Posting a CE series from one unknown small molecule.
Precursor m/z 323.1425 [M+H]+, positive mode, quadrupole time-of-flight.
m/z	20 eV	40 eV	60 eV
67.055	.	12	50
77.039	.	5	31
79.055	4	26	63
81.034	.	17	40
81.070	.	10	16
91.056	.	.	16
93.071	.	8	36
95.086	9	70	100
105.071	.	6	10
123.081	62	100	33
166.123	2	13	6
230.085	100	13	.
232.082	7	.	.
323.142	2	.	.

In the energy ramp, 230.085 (C10H16NO3S+) starts as the base peak and 95.086 (C7H11+) ends as it.
- Assign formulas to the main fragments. 230.085 C10H16NO3S+, 166.123 C10H16NO+, 123.081 C8H11O+, 95.086 C7H11+, 93.071 C7H9+, 91.056 C7H7+, 81.070 C6H9+, 81.034 C5H5O+
- Assigned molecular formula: C16H22N2O3S
- Elucidated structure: O=C(NCCS(=O)(=O)Nc1ccccc1)C1C2CCCCC21
